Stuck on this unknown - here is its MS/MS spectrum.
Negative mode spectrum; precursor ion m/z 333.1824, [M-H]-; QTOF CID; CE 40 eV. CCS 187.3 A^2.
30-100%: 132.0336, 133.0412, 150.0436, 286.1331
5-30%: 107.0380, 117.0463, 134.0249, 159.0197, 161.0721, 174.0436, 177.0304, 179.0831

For [M-H]- the neutral molecule weighs 333.1824 + 1.0073 = 334.1897.
Taking C18H26N2O4 from the 28 candidates at 10 ppm (+1.3 ppm error, RDBE 7).
Given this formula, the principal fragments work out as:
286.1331 C16H18N2O3-, loss of C2H7O
177.0304 C8H5N2O3-, loss of C10H20O
161.0721 C9H9N2O-, loss of C9H16O3
150.0436 C7H6N2O2-, loss of C11H19O2
133.0412 C7H5N2O-, loss of C11H20O3
132.0336 C7H4N2O-, loss of C11H21O3
117.0463 C7H5N2-, loss of C11H20O4
Fragments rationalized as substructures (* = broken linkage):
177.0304 *Oc1ccc(NC(*)=O)c(C(N)=O)c1
150.0436 *Nc1ccc(O*)cc1C(N)=O
133.0412 *Nc1ccc(*)cc1C(N)=O
132.0336 *Nc1ccc(*)cc1C(N)=O
Our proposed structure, C1(CCCC(=O)Nc2ccc(OCC)cc2C(N)=O)CCOCC1, matches the formula C18H26N2O4.
